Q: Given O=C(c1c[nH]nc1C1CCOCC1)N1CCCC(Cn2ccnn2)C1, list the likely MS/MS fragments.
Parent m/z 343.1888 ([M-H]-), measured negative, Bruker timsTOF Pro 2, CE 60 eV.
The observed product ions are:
121.041 | 0.79 [C6H5N2O-]
121.076 | 0.15
122.048 | 0.17
133.041 | 1.00 [C7H5N2O-]
135.055 | 0.27
147.055 | 0.14
149.035 | 0.13 [C7H5N2O2-]
190.099 | 0.10 [C10H12N3O-]
214.098 | 0.09
216.112 | 0.13
234.122 | 0.16
244.144 | 0.15
